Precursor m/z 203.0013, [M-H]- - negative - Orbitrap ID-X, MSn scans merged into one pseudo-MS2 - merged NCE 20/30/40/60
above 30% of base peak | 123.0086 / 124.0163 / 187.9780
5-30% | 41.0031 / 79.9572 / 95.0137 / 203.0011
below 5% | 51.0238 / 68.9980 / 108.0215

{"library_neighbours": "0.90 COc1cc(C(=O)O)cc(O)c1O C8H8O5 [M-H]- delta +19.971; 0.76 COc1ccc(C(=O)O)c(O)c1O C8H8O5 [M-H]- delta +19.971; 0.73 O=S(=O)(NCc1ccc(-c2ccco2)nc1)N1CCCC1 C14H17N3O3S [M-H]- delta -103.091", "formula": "C7H8O5S", "fragments": "187.9780 C6H4O5S-; 79.9572 O3S-", "neutral_losses": "CH3 (a methyl radical) to 187.9780", "class": "Benzenoids > Phenols > Methoxyphenols", "name": "4-hydroxy-3-methoxybenzenesulfonic acid", "smiles": "c1c(S(=O)(=O)O)ccc(O)c1OC"}
